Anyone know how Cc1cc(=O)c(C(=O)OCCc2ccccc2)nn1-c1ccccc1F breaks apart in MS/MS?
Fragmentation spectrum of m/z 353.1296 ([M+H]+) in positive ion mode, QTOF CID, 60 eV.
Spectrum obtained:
strong (>30%): 105.071 77.039 [C6H5+] 79.055 [C6H7+] 160.044 [C9H5FN2+] 103.055
medium (5-30%): 203.062 [C11H8FN2O+] 134.041 148.056
weak (<5%): 128.050 136.057 107.030 174.059 [C10H7FN2+]
